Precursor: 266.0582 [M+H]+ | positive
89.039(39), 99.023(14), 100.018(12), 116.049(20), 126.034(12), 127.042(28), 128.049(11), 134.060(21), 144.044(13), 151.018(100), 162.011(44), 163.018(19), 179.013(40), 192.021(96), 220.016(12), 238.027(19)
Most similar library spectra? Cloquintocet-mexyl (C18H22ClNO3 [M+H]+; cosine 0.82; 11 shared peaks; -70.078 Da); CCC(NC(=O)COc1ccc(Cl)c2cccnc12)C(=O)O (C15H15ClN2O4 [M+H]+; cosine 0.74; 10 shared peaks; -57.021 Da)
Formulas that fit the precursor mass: C13H12ClNO3 (+1.3 ppm), C12H12NO4P (+2.0 ppm), C9H13FNO5P (-2.3 ppm), C11H11N3O3S (-4.5 ppm); 18 CHNOPSFCl formulas within 5 ppm
MolecularFormula: C13H12ClNO3
Canonical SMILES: CCOC(=O)COc1ccc(Cl)c2cccnc12
Instrument: Orbitrap ID-X, MSn scans merged into one pseudo-MS2
Which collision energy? merged NCE 20/30/40/60
